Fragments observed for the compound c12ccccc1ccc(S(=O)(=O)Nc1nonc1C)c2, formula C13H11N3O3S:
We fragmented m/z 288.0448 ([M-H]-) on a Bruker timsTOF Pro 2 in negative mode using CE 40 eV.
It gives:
peaks <- data.frame(mz = c(127.0554, 191.0176, 143.0504, 231.0227, 207.0125, 167.0615),
  intensity = c(100, 53, 18, 9, 6, 4))
